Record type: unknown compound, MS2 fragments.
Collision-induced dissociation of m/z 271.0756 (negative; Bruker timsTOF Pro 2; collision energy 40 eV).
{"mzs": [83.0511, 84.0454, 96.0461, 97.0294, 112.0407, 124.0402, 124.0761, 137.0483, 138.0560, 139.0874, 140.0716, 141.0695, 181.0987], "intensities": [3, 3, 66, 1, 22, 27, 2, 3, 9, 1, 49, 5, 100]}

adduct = [M-H]-
neutral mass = 272.0831
precursor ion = C11H15N2O4S-
fragments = 181.0987 C9H13N2O2-, 140.0716 C7H10NO2-, 124.0402 C6H6NO2-, 112.0407 C5H6NO2-, 96.0461 C5H6NO-
formula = C11H16N2O4S
rdbe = 5
groups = carboxylic acid, amide, lactam, thioether
smiles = CN1CC(C(=O)NC2(C(=O)O)CCSC2)CC1=O
